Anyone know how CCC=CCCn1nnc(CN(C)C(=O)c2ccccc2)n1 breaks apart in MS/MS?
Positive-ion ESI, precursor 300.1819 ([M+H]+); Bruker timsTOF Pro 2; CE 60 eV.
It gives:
# over 30%
77.039 [C6H5+],105.034 [C7H5O+]
# 5 to 30%
118.066 [C8H8N+]
CCS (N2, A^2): 174.3
